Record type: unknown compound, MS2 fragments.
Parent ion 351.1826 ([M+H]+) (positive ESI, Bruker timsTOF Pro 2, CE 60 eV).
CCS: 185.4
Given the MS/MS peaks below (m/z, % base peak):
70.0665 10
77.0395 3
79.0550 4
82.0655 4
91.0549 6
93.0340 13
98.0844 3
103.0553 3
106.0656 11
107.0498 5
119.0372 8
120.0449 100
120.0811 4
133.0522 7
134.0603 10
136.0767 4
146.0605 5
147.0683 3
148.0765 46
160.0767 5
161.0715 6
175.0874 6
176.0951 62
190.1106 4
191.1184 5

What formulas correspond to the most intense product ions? 176.0951 C10H12N2O+; 148.0765 C9H10NO+; 120.0449 C7H6NO+; 106.0656 C7H8N+; 93.0340 C6H5O+
The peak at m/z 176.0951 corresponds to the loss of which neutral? C10H11N2O
Best-fit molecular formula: C20H22N4O2
Elucidated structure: N#Cc1ccccc1NC(=O)CCN1CCN(c2ccccc2O)CC1
